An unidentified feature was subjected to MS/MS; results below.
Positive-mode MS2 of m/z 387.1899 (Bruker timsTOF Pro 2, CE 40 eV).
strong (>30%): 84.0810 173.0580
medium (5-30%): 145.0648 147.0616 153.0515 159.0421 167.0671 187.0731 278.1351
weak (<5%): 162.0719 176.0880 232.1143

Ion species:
[M+H]+
Elemental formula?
C19H25F3N2O3
Structure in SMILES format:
CC(CC(=O)N1CCC(N(C)CC(=O)O)CC1)c1ccccc1C(F)(F)F
